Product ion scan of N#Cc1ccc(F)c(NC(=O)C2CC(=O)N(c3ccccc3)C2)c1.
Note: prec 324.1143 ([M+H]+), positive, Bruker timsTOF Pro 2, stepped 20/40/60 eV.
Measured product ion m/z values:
+++ (> 30 %)	106.0655 [C7H8N+]
++ (5–30 %)	77.0386 [C6H5+], 324.1145 [C18H15FN3O2+], 79.0543 [C6H7+], 160.0765
